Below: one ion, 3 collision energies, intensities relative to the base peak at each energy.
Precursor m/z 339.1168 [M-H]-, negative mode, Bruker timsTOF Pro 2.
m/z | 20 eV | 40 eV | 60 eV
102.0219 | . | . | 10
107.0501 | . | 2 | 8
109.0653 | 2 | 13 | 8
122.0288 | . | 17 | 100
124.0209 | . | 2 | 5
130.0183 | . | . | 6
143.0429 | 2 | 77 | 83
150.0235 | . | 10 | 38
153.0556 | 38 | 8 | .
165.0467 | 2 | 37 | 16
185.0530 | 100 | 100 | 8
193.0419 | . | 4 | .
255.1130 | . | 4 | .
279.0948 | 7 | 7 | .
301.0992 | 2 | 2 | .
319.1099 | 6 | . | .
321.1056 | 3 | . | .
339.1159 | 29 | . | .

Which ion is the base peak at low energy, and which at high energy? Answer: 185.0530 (C8H7F2N2O-) and 122.0288 (C6H3FN2-), respectively.
Formula	C16H18F2N2O4
Smiles	CC(=O)Nc1cc(NC(=O)CC2(C(=O)O)CCCC2)c(F)cc1F
